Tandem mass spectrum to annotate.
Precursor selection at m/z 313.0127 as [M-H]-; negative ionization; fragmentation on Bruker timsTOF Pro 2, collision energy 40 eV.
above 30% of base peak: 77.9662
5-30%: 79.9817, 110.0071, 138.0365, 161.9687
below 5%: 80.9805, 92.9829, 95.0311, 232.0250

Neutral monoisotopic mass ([M-H]-): 313.0127 + 1.0073 = 314.0200 Da
Mass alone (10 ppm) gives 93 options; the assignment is C12H11FN2O3S2, error +1.5 ppm, RDBE 8.
Key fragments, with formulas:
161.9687 C4H4NO2S2-, loss of C8H6FNO
138.0365 C7H5FNO-, loss of C5H5NO2S2
110.0071 C5H4NS-, loss of C7H6FNO3S
80.9805 C4HS-, loss of C8H9FN2O3S
79.9817 H2NO2S-, loss of C12H8FNOS
77.9662 NO2S-, loss of C12H10FNOS
Fragmentation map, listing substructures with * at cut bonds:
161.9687 *c1ccc(S(N)(=O)=O)s1
138.0365 *NC(=O)c1ccc(F)cc1
110.0071 *NCc1ccc(*)s1
80.9805 *c1ccc(*)s1
Note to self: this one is NS(=O)(=O)c1ccc(CNC(=O)c2ccc(F)cc2)s1, C12H11FN2O3S2.
